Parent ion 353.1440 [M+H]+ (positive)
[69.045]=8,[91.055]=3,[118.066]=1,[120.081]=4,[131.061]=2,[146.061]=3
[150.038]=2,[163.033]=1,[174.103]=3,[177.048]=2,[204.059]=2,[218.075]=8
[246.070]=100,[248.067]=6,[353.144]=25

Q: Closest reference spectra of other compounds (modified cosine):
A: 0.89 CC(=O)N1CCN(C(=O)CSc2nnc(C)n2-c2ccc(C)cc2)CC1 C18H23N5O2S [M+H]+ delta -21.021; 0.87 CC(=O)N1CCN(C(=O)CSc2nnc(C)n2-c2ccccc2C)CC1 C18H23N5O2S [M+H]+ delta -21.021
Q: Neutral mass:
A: 352.1358
Q: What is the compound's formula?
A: C19H20N4OS
Q: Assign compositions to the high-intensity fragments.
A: 246.070 C12H12N3OS+; 218.075 C11H12N3S+; 120.081 C8H10N+; 91.055 C7H7+
Q: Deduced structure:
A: n1nc(SCC(=O)N(C)c2ccccc2)n(-c2cccc(C)c2)c1C
Q: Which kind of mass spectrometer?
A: Bruker timsTOF Pro 2
Q: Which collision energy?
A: 20/40/60 eV combined
Q: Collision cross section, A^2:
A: 186.2
